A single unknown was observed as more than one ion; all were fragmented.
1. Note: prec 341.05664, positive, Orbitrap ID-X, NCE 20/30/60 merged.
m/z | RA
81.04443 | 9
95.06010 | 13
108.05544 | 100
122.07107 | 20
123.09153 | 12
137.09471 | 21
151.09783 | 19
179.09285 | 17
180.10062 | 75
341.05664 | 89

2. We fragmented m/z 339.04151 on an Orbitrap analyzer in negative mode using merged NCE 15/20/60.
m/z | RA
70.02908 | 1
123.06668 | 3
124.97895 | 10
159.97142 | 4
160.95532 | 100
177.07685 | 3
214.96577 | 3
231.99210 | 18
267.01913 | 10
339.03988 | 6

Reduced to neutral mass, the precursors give 340.0494 from 341.05664 as [M+H]+, 340.0488 from 339.04151 as [M-H]-.
Question: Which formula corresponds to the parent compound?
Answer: C14H14Cl2N4O2
Question: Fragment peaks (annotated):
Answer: from the [M-H]- precursor, 267.01913 C11H9Cl2N4-; 124.97895 C6H2ClO-
Question: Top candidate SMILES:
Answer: CC(Oc1cc(Cl)ccc1Cl)C(=O)NN=Cc1ccnn1C
Question: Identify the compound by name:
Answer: 2-(2,5-dichlorophenoxy)-N'-[(E)-(1-methyl-1H-pyrazol-5-yl)methylidene]propanehydrazide
